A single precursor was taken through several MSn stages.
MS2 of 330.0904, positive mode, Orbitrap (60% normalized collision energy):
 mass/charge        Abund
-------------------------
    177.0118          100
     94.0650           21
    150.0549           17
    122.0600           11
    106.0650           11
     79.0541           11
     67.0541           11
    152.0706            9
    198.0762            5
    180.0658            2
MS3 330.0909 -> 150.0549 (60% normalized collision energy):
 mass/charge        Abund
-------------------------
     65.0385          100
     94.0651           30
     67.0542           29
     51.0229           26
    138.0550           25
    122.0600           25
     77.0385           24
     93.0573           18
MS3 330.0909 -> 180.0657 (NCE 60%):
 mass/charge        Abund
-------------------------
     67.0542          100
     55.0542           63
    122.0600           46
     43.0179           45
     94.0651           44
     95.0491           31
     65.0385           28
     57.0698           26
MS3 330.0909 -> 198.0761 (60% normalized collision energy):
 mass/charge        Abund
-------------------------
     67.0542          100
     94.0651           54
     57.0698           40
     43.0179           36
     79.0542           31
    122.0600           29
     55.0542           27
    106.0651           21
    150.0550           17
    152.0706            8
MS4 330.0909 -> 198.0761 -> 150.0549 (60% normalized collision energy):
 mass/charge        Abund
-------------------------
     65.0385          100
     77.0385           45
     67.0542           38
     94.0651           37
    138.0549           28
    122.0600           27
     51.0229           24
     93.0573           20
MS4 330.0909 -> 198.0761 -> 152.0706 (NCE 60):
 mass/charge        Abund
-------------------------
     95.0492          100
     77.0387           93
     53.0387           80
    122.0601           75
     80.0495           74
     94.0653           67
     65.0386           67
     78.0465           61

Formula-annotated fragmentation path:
C16H16N3O3S+ -(C8H8N2OS)-> C8H8NO2+
C16H16N3O3S+ -(C7H6N2S)-> C9H10NO3+
Q: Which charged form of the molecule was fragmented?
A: [M+H]+
Q: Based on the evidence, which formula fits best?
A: C16H15N3O3S
Q: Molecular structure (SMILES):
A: c1(C2CCOCC2)nc(C(=O)Nc2ccc3ncsc3c2)co1
